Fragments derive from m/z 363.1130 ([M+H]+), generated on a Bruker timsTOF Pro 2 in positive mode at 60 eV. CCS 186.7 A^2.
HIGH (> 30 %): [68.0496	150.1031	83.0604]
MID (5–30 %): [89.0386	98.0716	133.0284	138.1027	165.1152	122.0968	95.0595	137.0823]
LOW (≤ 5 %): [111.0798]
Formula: C16H18N4O4S
Smiles: CCc1nc2n(n1)CCCC2NS(=O)(=O)c1ccc2c(c1)C(=O)OC2
